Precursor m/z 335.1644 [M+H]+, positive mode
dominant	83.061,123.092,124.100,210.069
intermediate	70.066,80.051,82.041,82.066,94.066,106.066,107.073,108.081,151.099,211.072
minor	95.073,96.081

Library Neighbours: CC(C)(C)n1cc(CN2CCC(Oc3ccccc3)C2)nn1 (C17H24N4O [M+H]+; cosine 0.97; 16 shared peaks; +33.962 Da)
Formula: C17H23ClN4O
Fragments: 210.069 C11H13ClNO+; 123.092 C7H11N2+; 70.066 C4H8N+
Smiles: CC(C)(C)n1cc(CN2CCC(Oc3ccccc3Cl)C2)nn1
Name: 1-tert-butyl-4-{[3-(2-chlorophenoxy)pyrrolidin-1-yl]methyl}-1H-1,2,3-triazole
Instrument: Bruker timsTOF Pro 2
Collision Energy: 40 eV
Ccs: 182.0
